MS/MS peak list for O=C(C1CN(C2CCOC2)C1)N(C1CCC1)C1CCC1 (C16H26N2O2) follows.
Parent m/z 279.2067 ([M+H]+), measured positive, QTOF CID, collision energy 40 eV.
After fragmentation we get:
69.0337 11
72.0810 90
84.0811 27
100.0759 100
126.0917 71
126.1280 29
138.1279 25
180.1387 31
CCS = 171.7
